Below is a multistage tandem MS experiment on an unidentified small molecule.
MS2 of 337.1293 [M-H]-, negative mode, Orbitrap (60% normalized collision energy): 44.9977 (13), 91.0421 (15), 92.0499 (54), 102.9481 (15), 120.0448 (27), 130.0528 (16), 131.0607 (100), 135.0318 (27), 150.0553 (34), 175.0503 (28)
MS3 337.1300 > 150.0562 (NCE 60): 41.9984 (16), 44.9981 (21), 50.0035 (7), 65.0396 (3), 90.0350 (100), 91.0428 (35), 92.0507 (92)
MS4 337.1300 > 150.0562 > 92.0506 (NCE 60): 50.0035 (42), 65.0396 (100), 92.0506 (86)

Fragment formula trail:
C18H17N4O3- -(C10H9N3O)-> C8H8NO2- -(C2H2O2)-> C6H6N-
{"formula": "C18H18N4O3", "name": "methyl 2-({[(1H-benzimidazol-1-ylmethyl)amino]acetyl}amino)benzoate", "smiles": "COC(=O)c1ccccc1NC(=O)CNCn1cnc2ccccc21"}
